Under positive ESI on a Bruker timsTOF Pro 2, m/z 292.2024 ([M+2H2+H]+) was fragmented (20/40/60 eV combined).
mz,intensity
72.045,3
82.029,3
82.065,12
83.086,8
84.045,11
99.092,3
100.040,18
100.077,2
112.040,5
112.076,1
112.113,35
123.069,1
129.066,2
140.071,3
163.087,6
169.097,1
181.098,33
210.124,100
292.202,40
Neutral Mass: 287.1634
Formula: C16H21N3O2
Precursor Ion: C16H26N3O2+
Fragments: 210.124 C10H16N3O2+, 181.098 C9H13N2O2+, 163.087 C9H11N2O+, 140.071 C7H10NO2+, 112.040 C5H6NO2+, 100.040 C4H6NO2+, 84.045 C4H6NO+, 82.065 C5H8N+
Smiles: C1(c2ccccc2)CC1NC(=O)N1CCC(=O)N(C)CC1
